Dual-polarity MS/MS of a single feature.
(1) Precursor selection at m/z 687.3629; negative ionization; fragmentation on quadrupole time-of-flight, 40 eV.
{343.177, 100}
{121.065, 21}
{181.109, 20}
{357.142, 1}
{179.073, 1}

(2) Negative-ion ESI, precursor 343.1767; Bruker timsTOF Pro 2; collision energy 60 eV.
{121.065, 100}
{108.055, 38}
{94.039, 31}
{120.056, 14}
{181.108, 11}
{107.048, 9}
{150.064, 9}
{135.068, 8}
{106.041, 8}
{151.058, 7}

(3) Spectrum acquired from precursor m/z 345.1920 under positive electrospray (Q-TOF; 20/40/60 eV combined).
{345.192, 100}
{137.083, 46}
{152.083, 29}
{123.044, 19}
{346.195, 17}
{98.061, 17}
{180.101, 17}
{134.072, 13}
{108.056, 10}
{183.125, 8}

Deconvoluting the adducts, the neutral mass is 344.1851 from 687.3629 as [2M-H]-; 344.1840 from 343.1767 as [M-H]-; 344.1847 from 345.1920 as [M+H]+.
What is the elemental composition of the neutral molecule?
C18H24N4O3
Peak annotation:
from the [M+H]+ precursor, 180.101 C10H14NO2+; 152.083 C7H10N3O+; 137.083 C6H9N4+; 123.044 C7H7O2+; 98.061 C5H8NO+
Compound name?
2-(2,6-dimethylphenoxy)-N-methyl-N-{[(2S,3S)-3-(1H-1,2,4-triazol-5-yl)oxolan-2-yl]methyl}acetamide
What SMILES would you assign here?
Cc1cccc(C)c1OCC(=O)N(C)CC1OCCC1c1ncn[nH]1
